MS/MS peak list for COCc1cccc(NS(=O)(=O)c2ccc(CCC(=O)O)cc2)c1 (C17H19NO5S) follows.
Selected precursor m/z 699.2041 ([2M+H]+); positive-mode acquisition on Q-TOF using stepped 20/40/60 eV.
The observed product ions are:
106.066 ... 65 (C7H8N+)
107.073 ... 29 (C7H9N+)
137.084 ... 67 (C8H11NO+)
254.118 ... 13
350.106 ... 100 (C17H20NO5S+)
